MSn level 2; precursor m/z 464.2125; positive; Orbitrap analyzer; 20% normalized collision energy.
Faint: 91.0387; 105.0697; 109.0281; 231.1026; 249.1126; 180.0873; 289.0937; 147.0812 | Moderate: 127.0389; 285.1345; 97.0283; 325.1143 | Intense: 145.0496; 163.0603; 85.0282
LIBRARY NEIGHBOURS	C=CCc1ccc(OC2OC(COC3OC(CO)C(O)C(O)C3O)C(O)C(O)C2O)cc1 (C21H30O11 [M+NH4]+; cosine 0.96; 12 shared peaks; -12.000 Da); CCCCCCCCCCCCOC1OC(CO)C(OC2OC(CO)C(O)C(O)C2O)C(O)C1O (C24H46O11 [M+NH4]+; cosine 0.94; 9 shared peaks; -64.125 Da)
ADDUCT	[M+NH4]+
FORMULA	C20H30O11
PRECURSOR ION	C20H34NO11+
FRAGMENTS	285.1345 C14H21O6+, 163.0603 C6H11O5+, 145.0496 C6H9O4+, 127.0389 C6H7O3+, 85.0282 C4H5O2+
CLASS	Carbohydrates and carbohydrate conjugates
SMILES	OCC1OC(OC2C(OCCc3ccccc3)OC(CO)C(O)C2O)C(O)C(O)C1O
NAME	Phenethyl sophoroside
